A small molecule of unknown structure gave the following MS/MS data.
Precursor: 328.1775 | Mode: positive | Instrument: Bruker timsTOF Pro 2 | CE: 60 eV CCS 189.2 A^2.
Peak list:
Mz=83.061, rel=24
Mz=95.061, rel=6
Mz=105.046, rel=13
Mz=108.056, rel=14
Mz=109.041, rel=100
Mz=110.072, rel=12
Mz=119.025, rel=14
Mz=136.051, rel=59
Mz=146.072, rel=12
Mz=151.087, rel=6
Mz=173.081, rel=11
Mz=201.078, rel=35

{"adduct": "[M+H]+", "precursor_ion": "C17H22N5O2+", "formula": "C17H21N5O2", "groups": "amide, pyridine, pyrazole", "smiles": "Cc1cc(C(=O)Nc2ccc(NC(=O)C3CC3)nc2)nn1C(C)C"}
